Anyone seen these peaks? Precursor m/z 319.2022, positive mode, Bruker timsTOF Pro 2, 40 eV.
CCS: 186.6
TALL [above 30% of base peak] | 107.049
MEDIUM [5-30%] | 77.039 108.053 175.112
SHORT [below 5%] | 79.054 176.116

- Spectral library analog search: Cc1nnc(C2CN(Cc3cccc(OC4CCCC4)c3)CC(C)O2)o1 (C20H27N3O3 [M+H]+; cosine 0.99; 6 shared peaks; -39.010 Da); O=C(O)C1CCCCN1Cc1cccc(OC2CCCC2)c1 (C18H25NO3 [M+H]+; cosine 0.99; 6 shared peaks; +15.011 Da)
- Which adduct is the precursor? [M+H]+
- Monoisotopic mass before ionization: 318.1943
- Candidate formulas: C18H26N2O3 (+1.8 ppm), C13H27ClN6O (+4.5 ppm), C13H26F4N2O2 (+5.9 ppm), C18H26F4 (-6.7 ppm), C18H29ClF2 (+7.3 ppm); 17 CHNOPSFCl formulas within 10 ppm
- Based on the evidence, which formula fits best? C18H26N2O3
- Any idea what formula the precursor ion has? C18H27N2O3+
- What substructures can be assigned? amide, tertiary amine, benzene ring, morpholine
- Can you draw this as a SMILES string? CC1CN(Cc2cccc(OC3CCCC3)c2)CC(C(N)=O)O1
- Structure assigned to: (6R)-4-{[3-(cyclopentyloxy)phenyl]methyl}-6-methylmorpholine-2-carboxamide
